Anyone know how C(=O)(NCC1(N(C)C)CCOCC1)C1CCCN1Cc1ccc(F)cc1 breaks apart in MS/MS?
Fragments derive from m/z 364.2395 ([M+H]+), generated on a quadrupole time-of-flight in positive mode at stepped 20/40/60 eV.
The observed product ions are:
m/z;Rel. Int.
83.0295;0.03
109.0457;1.00
178.1038;0.91
319.1827;0.42
364.2402;0.75
